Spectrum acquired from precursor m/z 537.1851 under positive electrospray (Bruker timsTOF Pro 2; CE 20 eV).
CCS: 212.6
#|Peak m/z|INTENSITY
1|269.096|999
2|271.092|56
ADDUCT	[2M+H]+
FORMULA	C12H16N2O3S
FRAGMENTS	269.096 C12H17N2O3S+
